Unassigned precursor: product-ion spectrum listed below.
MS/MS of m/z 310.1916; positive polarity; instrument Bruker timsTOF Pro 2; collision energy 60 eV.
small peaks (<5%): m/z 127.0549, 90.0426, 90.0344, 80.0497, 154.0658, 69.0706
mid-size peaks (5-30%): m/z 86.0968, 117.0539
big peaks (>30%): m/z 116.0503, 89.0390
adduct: [M+H]+
neutral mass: 309.1841
precursor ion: C19H24N3O+
fragments: 116.0503 C8H6N+, 89.0390 C7H5+, 86.0968 C5H12N+
formula: C19H23N3O
groups: secondary amine; tertiary amine; nitrile; benzene ring; piperidine; furan
smiles: N#Cc1cccc(CNCC(c2ccco2)N2CCCCC2)c1
